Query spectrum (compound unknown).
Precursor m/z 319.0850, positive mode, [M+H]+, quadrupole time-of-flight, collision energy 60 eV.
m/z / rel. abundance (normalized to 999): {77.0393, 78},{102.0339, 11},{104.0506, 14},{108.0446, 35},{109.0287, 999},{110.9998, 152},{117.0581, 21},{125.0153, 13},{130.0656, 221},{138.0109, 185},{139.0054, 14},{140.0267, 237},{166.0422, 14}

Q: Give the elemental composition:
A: C16H15ClN2O3
Q: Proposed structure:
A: Cc1ccc(C(=O)NC2CCN(c3ccccc3Cl)C2=O)o1
